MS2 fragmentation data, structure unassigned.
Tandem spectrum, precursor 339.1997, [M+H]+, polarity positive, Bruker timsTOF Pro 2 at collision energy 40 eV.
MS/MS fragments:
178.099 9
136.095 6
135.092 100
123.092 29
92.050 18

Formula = C17H24F2N4O
Name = 3-{1,1-difluorospiro[2.5]octan-6-yl}-1-{[2-(dimethylamino)pyridin-3-yl]methyl}urea
Smiles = CN(C)c1ncccc1CNC(=O)NC1CCC2(CC1)CC2(F)F
